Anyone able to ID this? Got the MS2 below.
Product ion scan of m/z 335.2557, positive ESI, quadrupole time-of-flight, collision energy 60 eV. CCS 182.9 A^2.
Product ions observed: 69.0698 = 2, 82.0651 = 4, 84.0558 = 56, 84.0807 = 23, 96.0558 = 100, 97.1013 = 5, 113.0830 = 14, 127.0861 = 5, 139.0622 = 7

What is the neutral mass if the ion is [M+H]+? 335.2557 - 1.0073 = 334.2484 Da.
With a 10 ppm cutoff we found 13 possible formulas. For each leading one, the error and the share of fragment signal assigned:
C19H33F3O +0.2 ppm, 75%
C17H30N6O +0.9 ppm, 100%
C21H34O3 -7.1 ppm, 75%
C17H35FN2OS +9.0 ppm, 97%
m/z 139.0622: C5H7N4O+ (C17H30N6O); unassigned (C17H35FN2OS).
Record: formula C17H30N6O; mass accuracy +0.9 ppm; RDBE 6; chosen by fragment support.
Explaining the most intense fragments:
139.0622 C5H7N4O+, loss of C12H24N2
127.0861 C6H11N2O+, loss of C11H20N4
113.0830 C4H9N4+, loss of C13H22N2O
97.1013 C7H13+, loss of C10H18N6O
96.0558 C4H6N3+, loss of C13H25N3O
84.0807 C5H10N+, loss of C12H21N5O; tetrahydropyridinium (piperidine type)
84.0558 C3H6N3+, loss of C14H25N3O
82.0651 C5H8N+, loss of C12H23N5O
Fragments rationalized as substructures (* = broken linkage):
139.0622 *C(=O)NCc1ncnn1C
127.0861 *C(=O)NC1CCN(*)CC1
113.0830 *NCc1ncnn1C
97.1013 *C1CCC(C)CC1
Here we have 3-[(1-methyl-1H-1,2,4-triazol-5-yl)methyl]-1-[1-(4-methylcyclohexyl)piperidin-4-yl]urea, C17H30N6O, whose SMILES is CC1CCC(N2CCC(NC(=O)NCc3ncnn3C)CC2)CC1.
